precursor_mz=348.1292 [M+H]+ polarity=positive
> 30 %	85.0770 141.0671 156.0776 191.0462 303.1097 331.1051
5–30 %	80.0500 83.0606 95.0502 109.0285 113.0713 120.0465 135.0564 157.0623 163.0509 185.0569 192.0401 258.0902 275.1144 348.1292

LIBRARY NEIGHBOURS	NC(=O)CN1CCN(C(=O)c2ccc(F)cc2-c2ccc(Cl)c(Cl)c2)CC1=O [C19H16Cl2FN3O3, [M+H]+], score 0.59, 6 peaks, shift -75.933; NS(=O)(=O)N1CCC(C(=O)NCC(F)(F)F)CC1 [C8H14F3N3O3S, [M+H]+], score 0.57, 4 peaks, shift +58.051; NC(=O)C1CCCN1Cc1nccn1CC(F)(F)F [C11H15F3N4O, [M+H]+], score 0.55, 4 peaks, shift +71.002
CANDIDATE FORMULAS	C15H17N5O5 (-3.0 ppm), C11H24F2N3O3PS (-7.2 ppm), C13H22N3O6P (-7.8 ppm); 70 CHNOPSFCl formulas within 10 ppm
FORMULA	C15H17N5O5
PRECURSOR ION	C15H18N5O5+
RDBE	10
GROUPS	amide, lactam, urea, piperazine, furan
SMILES	Cc1occc1-c1cc(NC(=O)N2CCN(CC(N)=O)C(=O)C2)no1
INSTRUMENT	Bruker timsTOF Pro 2
COLLISION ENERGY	stepped 20/40/60 eV
CCS	249.7
